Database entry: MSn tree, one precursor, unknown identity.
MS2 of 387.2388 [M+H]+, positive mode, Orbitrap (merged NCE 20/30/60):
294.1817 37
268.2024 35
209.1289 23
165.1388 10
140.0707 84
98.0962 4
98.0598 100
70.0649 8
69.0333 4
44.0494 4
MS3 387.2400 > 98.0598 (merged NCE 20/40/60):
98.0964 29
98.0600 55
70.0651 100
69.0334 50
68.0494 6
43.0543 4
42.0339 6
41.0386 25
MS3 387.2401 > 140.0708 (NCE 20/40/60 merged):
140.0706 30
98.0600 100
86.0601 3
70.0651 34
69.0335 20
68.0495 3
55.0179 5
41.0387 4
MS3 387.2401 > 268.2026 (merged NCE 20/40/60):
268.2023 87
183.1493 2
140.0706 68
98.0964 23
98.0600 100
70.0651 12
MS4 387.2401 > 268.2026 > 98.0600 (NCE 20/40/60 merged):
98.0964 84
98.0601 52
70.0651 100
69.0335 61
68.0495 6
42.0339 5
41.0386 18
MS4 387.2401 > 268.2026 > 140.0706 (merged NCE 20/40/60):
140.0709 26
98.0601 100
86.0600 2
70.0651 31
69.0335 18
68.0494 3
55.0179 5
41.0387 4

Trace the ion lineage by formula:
C21H31N4O3+ -(C16H23N3O2)-> C5H8NO+
C21H31N4O3+ -(C14H21N3O)-> C7H10NO2+
C21H31N4O3+ -(C7H5NO)-> C14H26N3O2+ -(C9H18N2O)-> C5H8NO+
C21H31N4O3+ -(C7H5NO)-> C14H26N3O2+ -(C7H16N2)-> C7H10NO2+
What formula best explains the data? C21H30N4O3. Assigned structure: CN(CC1CCN(C(=O)Nc2ccccc2)CC1)C(=O)CCN1CCCC1=O.
